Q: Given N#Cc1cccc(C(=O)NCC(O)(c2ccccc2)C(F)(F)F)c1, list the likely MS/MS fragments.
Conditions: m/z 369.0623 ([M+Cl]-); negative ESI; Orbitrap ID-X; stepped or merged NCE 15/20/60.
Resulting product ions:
(68.9950 2) (CF3-), (102.0340 26) (C7H4N-), (132.0442 6) (C8H6NO-), (157.0393 2) (C9H5N2O-), (160.0390 24), (245.0700 3) (C16H9N2O-)
(263.0809 100), (333.0841 63) (C17H12F3N2O2-)
